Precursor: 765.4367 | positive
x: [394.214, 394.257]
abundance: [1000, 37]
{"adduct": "[2M+Na]+", "formula": "C18H33N3O3S", "rdbe": "4", "instrument": "Bruker timsTOF Pro 2", "collision_energy": "20 eV", "ccs": "273.4"}
